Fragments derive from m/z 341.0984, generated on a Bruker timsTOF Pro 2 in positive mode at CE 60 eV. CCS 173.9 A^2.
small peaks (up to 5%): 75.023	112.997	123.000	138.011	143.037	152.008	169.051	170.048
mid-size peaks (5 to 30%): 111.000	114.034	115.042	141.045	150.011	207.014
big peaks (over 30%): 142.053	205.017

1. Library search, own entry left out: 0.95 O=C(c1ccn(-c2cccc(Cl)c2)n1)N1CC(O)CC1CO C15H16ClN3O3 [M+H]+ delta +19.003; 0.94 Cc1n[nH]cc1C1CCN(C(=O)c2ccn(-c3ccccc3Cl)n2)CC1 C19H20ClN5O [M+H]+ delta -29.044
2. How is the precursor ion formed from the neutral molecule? [M+H]+
3. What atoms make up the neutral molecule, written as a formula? C15H15ClF2N4O
4. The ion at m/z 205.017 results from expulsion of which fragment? C5H10F2N2
5. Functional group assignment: amide, secondary amine, benzene ring, piperazine, pyrazole, aryl chloride
6. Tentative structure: N1(C(=O)c2ccn(-c3ccccc3Cl)n2)CCNCC1C(F)F
7. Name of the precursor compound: 1-[1-(2-chlorophenyl)-1H-pyrazole-3-carbonyl]-2-(difluoromethyl)piperazine
